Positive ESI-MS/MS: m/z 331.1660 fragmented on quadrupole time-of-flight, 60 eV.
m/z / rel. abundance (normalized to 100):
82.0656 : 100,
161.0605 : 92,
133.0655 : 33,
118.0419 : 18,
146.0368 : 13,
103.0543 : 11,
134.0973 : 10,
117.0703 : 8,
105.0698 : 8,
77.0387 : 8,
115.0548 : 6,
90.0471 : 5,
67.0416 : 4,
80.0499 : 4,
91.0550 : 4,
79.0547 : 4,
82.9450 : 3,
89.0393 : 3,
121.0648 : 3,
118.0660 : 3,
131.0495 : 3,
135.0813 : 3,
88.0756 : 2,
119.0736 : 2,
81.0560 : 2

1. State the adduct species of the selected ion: [M+H]+
2. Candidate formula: C18H22N2O4
3. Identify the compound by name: 2-(6-methoxy-1-benzofuran-3-yl)-1-{6-oxa-2,9-diazaspiro[4.5]decan-9-yl}ethan-1-one
4. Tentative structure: COc1ccc2c(CC(=O)N3CCOC4(CCNC4)C3)coc2c1
